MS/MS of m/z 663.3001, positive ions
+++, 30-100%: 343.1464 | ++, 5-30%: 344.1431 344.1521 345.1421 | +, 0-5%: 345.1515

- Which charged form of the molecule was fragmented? [2M+Na]+
- Formula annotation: C17H24N2O2S
- Instrument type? Bruker timsTOF Pro 2
- Energy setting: 20 eV
- Collision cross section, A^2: 244.1
